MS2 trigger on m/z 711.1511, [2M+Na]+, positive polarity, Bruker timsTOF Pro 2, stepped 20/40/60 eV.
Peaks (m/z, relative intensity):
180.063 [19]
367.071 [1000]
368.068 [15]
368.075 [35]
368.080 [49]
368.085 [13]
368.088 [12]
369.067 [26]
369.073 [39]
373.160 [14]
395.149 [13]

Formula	C15H15F3N2O2S
Smiles	Cn1c(C(=O)NC2CCS(=O)C2)cc2cc(C(F)(F)F)ccc21
